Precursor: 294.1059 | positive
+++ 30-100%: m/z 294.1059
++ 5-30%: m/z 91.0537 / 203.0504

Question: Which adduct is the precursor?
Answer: [M+H-H2O]+
Question: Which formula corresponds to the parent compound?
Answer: C17H17N3OS
Question: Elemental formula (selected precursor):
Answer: C17H16N3S+
Question: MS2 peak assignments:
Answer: 203.0504 C10H9N3S+; 91.0537 C7H7+
Question: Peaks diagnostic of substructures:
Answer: 91.0537 = benzyl/tropylium
Question: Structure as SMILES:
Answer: O=C(CCc1ccccc1)Nc1cc(-c2ccn[nH]2)sc1C
Question: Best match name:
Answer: N-[2-METHYL-5-(1H-PYRAZOL-5-YL)THIOPHEN-3-YL]-3-PHENYLPROPANAMIDE
Question: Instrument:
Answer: Orbitrap ID-X
Question: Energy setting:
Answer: merged NCE 15/20/60
